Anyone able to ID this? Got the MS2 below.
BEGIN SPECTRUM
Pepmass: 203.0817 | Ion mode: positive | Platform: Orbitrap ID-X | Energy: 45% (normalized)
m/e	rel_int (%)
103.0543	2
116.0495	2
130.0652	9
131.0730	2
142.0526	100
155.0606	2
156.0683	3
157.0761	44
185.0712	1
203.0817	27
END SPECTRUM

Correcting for [M+H]+, the parent compound comes out at 203.0817 - 1.0073 = 202.0744 Da.
Only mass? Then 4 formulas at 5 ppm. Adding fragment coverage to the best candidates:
C11H10N2O2 +1.0 ppm, 100%
C6H13F3N2S -3.6 ppm, 0%
C8H14ClF3 +4.0 ppm, 0%
m/z 142.0526 unexplained by C8H14ClF3; explained by C11H10N2O2 as C9H6N2+.
C11H10N2O2 is favoured by the fragmentation data (+1.0 ppm; RDBE 8).
Candidate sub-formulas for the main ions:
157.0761 C10H9N2+, loss of formic acid (or H2O + CO) (CH2O2)
156.0683 C10H8N2+, loss of CH3O2
142.0526 C9H6N2+, loss of C2H5O2
Fragment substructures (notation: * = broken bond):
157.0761 *c1nc(-c2ccccc2)cn1C
156.0683 *c1nc(-c2ccccc2)cn1C
142.0526 *c1nc(-c2ccccc2)cn1*
The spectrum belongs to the C11H10N2O2 compound Cn1cc(-c2ccccc2)nc1C(=O)O.
